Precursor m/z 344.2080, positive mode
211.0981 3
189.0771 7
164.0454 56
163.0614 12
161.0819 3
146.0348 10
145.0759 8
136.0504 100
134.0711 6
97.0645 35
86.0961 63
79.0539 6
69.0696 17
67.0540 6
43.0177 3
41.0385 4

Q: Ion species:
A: [M+H]+
Q: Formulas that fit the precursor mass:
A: C14H30FNO7 (+0.3 ppm), C18H25N5O2 (-0.3 ppm), C15H26FN5O3 (-3.6 ppm); 14 CHNOPSFCl formulas within 5 ppm
Q: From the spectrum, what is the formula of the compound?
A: C18H25N5O2
Q: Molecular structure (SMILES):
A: O=C(NCC1(N2CCCCC2)CCOCC1)c1ccc2[nH]cnc2n1
Q: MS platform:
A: Orbitrap ID-X
Q: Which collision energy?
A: NCE 60
